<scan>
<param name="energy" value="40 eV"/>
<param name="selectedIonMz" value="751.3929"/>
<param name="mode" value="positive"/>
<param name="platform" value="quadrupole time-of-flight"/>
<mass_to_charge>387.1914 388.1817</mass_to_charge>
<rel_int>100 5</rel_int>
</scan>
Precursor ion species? [2M+Na]+
Identify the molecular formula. C20H24N6O
Double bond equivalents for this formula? 12
